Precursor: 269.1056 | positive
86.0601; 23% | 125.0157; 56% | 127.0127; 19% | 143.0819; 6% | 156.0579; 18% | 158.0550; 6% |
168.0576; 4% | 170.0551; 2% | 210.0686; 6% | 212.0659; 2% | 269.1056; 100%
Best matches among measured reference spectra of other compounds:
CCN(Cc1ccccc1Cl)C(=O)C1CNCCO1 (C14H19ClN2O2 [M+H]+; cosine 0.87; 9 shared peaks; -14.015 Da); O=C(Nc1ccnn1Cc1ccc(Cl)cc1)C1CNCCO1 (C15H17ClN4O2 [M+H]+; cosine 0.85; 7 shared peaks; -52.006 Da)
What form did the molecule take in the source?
[M+H]+
Molecule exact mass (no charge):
268.0979
What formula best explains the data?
C13H17ClN2O2
Do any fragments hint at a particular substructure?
125.0157 = chlorobenzyl
Canonical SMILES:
CN(Cc1ccccc1Cl)C(=O)C1CNCCO1
Instrument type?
Bruker timsTOF Pro 2
CE:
20 eV
Collision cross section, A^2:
159.2
